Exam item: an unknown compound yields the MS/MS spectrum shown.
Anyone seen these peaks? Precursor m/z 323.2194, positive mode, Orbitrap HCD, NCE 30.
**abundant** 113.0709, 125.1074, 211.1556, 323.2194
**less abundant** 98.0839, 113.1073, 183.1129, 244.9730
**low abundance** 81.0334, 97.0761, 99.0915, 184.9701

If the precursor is [M+H]+, then M = 323.2194 - 1.0073 = 322.2121 Da.
Got 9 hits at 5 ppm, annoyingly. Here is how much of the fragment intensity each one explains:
C15H26N6O2 +1.2 ppm, 97%
C12H27FN6O3 -2.3 ppm, 60%
C13H31N4O3P -3.9 ppm, 60%
C10H27ClN10 +3.9 ppm, 31%
Note: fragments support C15H26N6O2 best. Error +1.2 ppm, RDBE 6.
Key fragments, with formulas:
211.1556 C10H19N4O+, loss of C5H8N2O
125.1074 C7H13N2+, loss of C8H14N4O2
113.1073 C6H13N2+, loss of C9H14N4O2
113.0709 C5H9N2O+, loss of C10H18N4O
98.0839 C5H10N2+, loss of C10H17N4O2
97.0761 C5H9N2+, loss of C10H18N4O2
81.0334 C5H5O+, loss of C10H22N6O
Cleaved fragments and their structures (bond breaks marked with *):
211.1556 *CN1CCN(CCN2CCNC2=O)CC1
125.1074 *CCN1CCN(C*)CC1
113.0709 *CCN1CCNC1=O
Annotation: CC(C)c1nc(CN2CCN(CCN3CCNC3=O)CC2)no1, C15H26N6O2
